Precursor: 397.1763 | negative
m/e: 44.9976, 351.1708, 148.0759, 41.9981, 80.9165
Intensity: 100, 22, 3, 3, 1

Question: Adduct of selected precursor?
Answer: [M+HCOO]-
Question: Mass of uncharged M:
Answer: 352.1787
Question: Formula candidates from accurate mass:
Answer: C19H26F2N2S (-1.1 ppm), C21H24N2O3 (-1.7 ppm), C14H21FN8O2 (+2.7 ppm), C14H30ClN4O2P (-4.0 ppm), C14H29FN4OS2 (+4.0 ppm); 24 CHNOPSFCl formulas within 5 ppm
Question: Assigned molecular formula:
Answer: C21H24N2O3
Question: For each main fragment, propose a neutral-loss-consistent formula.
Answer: 351.1708 C21H23N2O3-
Question: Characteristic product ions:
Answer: 41.9981 = cyanate
Question: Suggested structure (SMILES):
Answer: COc1ccc(N2CC(CNC(=O)c3ccc(C)c(C)c3)CC2=O)cc1
Question: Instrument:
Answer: Orbitrap ID-X
Question: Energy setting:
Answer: stepped or merged NCE 15/20/60
